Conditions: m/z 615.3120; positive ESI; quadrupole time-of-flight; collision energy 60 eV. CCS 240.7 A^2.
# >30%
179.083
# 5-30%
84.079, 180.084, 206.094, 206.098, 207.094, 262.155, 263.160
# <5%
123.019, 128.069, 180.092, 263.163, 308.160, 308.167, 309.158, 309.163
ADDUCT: [2M+H]+
NEUTRAL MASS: 307.1532
PRECURSOR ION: C30H43N6O8+
FRAGMENTS: 262.155 C14H20N3O2+; 206.094 C10H12N3O2+; 179.083 C9H11N2O2+; 128.069 C6H10NO2+; 123.019 C5H3N2O2+; 84.079 C5H10N+
FORMULA: C15H21N3O4
SMILES: CCCCn1nc(C(=O)N2CCC(C)(C(=O)O)C2)ccc1=O
